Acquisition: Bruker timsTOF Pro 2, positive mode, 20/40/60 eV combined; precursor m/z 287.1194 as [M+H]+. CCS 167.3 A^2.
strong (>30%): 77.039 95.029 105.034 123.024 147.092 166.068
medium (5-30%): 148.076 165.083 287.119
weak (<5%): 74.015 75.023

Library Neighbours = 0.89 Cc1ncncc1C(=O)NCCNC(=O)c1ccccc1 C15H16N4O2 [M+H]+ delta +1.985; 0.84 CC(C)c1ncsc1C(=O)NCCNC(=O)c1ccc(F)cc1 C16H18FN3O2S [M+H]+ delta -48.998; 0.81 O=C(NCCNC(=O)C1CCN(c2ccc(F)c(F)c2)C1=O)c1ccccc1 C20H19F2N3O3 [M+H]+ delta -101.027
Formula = C16H15FN2O2
Rdbe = 10
Smiles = O=C(NCCNC(=O)c1ccc(F)cc1)c1ccccc1
Name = N-{2-[(4-fluorophenyl)formamido]ethyl}benzamide
